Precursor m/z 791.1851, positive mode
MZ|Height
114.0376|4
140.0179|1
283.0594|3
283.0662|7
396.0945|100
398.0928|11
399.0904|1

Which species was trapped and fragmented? [2M+H]+
What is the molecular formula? C19H17N5OS2
Which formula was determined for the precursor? C38H35N10O2S4+
Which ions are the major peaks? 283.0662 C14H11N4OS+, 114.0376 C5H8NS+
Deduced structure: CCc1ncc(C(=O)Nc2nc(-c3ccccc3)c(-c3nccn3C)s2)s1
Instrument: Bruker timsTOF Pro 2
CE: 60 eV
Collision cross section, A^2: 274.6
